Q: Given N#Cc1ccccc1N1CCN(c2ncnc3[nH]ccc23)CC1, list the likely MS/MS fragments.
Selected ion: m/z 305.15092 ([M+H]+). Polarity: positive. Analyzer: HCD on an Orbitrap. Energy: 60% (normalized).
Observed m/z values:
44.04955 32 [C2H6N+], 70.06509 6 [C4H8N+], 91.05419 5, 93.04475 15, 118.04002 46 [C6H4N3+], 118.06517 8 [C8H8N+], 120.05573 5 [C6H6N3+], 128.04953 11 [C9H6N+], 129.04481 6 [C8H5N2+], 134.07136 17, 136.05067 14, 145.07611 25 [C9H9N2+], 147.06670 4 [C7H7N4+], 159.06668 12 [C8H7N4+], 161.08228 100 [C8H9N4+], 187.09801 19 [C10H11N4+]
